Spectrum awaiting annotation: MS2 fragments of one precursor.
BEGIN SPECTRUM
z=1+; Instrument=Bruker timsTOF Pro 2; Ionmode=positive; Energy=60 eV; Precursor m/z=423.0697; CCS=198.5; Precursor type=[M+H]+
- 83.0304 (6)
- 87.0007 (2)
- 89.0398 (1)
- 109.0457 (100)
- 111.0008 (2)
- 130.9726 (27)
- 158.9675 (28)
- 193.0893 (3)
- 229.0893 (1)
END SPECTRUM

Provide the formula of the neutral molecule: C18H16ClFN4O3S. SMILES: O=C(CCS(=O)(=O)c1ccccc1Cl)Nc1ncn(Cc2cccc(F)c2)n1.
